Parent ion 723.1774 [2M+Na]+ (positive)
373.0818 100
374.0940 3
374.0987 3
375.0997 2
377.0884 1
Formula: C16H18N2O5S
Precursor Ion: C32H36N4NaO10S2+
Instrument: Bruker timsTOF Pro 2
Collision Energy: 20 eV
Ccs: 243.9
